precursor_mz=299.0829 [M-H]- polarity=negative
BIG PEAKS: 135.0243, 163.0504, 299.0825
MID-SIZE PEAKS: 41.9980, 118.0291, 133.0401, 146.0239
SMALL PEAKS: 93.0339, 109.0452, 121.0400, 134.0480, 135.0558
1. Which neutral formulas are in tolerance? C12H17F4O2P (-0.2 ppm), C10H14FN6O2P (+0.6 ppm), C16H13FN2O3 (-2.8 ppm), C14H13ClN6 (+3.8 ppm); 25 CHNOPSFCl formulas within 5 ppm
2. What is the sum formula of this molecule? C16H13FN2O3
3. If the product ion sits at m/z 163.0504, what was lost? C8H5FO
4. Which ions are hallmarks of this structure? 41.9980 = cyanate
5. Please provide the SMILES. O=C(Cc1ccc(F)cc1)NN=Cc1ccc2c(c1)OCO2
6. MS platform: Orbitrap ID-X
7. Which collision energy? merged NCE 20/30/60
